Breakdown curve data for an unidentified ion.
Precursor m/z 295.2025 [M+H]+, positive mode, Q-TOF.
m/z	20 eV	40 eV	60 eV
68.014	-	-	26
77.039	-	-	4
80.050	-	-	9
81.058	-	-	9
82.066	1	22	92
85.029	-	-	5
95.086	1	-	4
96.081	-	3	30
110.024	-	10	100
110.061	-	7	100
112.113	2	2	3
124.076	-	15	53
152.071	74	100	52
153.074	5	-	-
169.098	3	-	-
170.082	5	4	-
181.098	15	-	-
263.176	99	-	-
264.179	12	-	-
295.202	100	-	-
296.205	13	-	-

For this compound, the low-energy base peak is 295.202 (C16H27N2O3+) and the high-energy base peak is 110.061 (C6H8NO+).
Fragments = 263.176 C15H23N2O2+; 181.098 C9H13N2O2+; 152.071 C8H10NO2+; 124.076 C7H10NO+; 110.061 C6H8NO+; 110.024 C5H4NO2+; 96.081 C6H10N+; 82.066 C5H8N+
Formula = C16H26N2O3
Smiles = C1CN(C(=O)c2nc(C(C)C)oc2C)CC(C)(C)C1OC
